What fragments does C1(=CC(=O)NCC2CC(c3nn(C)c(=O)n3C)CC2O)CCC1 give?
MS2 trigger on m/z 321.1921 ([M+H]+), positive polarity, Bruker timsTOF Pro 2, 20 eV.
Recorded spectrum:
**high [> 30 %]** 95.050	192.114	209.141	227.152	303.183	321.193
**mid [5–30 %]** 180.114
**low [≤ 5 %]** 304.166
